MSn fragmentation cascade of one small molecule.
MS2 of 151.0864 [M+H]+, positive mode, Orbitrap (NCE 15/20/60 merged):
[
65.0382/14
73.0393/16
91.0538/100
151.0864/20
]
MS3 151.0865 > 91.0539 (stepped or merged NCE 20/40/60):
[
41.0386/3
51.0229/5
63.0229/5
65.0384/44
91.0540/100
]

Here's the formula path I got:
C8H11N2O+ -(CH4N2O)-> C7H7+
Give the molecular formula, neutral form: C8H10N2O. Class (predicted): Benzenoids / Benzene and substituted derivatives. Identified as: Benzylurea. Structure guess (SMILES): NC(=O)NCc1ccccc1.
